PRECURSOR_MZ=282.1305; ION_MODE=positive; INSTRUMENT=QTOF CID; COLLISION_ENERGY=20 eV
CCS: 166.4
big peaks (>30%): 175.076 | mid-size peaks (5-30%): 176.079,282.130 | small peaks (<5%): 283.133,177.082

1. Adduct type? [M+H]+
2. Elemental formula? C15H17F2NO2
3. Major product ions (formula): 175.076 C11H11O2+
4. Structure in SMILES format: c1cc2c(cc1C(=O)NC1CC1C(F)F)CC(C)(C)O2
